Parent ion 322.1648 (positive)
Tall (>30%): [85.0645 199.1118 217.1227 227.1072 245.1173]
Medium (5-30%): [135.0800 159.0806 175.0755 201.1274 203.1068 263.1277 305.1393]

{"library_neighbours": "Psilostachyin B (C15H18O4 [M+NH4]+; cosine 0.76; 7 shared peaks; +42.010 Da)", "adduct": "[M+NH4]+", "candidate_formulas": "C17H20O5 (-0.3 ppm), C8H14F2N10O (-3.4 ppm), C18H21FOS (+4.1 ppm), C10H17FN6O4 (+4.7 ppm); 20 CHNOPSFCl formulas within 5 ppm", "formula": "C17H20O5", "fragments": "305.1393 C17H21O5+, 263.1277 C15H19O4+, 245.1173 C15H17O3+, 227.1072 C15H15O2+, 217.1227 C14H17O2+, 199.1118 C14H15O+, 175.0755 C11H11O2+, 85.0645 C5H9O+", "np_class": "Terpenoids; Sesquiterpenoids; Eremophilane sesquiterpenoids", "smiles": "CC(=O)OC1c2c(C)coc2C(=O)C23OC2CCC(C)C13C", "name": "1,10-Epoxydecompositin", "main_family": "Asteraceae", "instrument": "Orbitrap ID-X", "collision_energy": "20% (normalized)"}
